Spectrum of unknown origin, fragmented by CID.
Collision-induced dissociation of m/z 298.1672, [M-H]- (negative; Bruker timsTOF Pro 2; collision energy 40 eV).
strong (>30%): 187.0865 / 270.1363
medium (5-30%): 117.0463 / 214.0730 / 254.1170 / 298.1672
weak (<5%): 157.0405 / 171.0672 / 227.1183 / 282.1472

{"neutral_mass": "299.1746", "precursor_ion": "C16H20N5O-", "neutral_losses": "C2H4 (ethylene) to 270.1363", "formula": "C16H21N5O", "groups": "amide, primary amine, benzene ring", "name": "N-{4-[5-(aminomethyl)-1H-1,2,4-triazol-3-yl]phenyl}-3-cyclobutylpropanamide", "smiles": "NCc1nc(-c2ccc(NC(=O)CCC3CCC3)cc2)n[nH]1"}
